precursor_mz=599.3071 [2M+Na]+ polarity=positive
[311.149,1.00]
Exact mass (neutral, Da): 288.1586. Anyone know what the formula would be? C15H20N4O2. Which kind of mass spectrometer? Bruker timsTOF Pro 2. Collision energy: stepped 20/40/60 eV. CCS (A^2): 232.5.
